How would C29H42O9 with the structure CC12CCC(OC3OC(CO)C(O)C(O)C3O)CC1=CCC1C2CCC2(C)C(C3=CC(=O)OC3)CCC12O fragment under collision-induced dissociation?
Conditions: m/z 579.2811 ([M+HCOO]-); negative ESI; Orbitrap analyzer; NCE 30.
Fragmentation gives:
44.9978|100 "CHO2-"
59.0135|51 "C2H3O2-"
71.0135|34 "C3H3O2-"
89.0241|65 "C3H5O3-"
101.0241|30 "C4H5O3-"
113.0242|19 "C5H5O3-"
119.0347|29 "C4H7O4-"
143.0348|5 "C6H7O4-"
161.0455|5 "C6H9O5-"
179.0558|8 "C6H11O6-"
